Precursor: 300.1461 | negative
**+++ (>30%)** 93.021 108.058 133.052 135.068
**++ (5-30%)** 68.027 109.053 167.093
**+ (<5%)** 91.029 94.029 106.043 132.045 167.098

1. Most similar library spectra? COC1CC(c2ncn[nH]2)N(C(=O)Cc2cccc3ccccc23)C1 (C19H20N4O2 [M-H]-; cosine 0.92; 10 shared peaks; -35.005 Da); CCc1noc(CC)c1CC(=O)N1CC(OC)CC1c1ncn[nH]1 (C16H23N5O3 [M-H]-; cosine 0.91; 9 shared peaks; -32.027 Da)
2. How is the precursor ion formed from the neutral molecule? [M-H]-
3. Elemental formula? C15H19N5O2
4. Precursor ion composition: C15H18N5O2-
5. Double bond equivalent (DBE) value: 9
6. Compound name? 1-[(2S,4R)-4-methoxy-2-(1H-1,2,4-triazol-5-yl)pyrrolidin-1-yl]-2-(6-methylpyridin-3-yl)ethan-1-one
7. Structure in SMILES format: COC1CC(c2ncn[nH]2)N(C(=O)Cc2ccc(C)nc2)C1
8. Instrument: Bruker timsTOF Pro 2
9. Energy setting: 60 eV
10. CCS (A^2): 174.4
